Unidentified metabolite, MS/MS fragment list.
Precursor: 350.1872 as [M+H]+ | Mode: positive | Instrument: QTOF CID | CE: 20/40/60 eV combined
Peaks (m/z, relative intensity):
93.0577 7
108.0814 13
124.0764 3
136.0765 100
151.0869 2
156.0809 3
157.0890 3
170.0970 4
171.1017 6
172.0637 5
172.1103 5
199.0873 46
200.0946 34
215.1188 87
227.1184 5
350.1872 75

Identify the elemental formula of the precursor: C21H24N3O2+. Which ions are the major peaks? 227.1184 C14H15N2O+, 215.1188 C13H15N2O+, 200.0946 C12H12N2O+, 199.0873 C12H11N2O+, 172.0637 C10H8N2O+, 136.0765 C8H10NO+, 108.0814 C7H10N+, 93.0577 C6H7N+. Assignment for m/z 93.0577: C6H7N+. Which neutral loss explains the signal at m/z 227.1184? C7H9NO. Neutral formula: C21H23N3O2. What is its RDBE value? 12. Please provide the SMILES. Cc1cc(C)c(CNC(=O)c2cc(C(C)C)nc3ccccc23)c(=O)[nH]1.
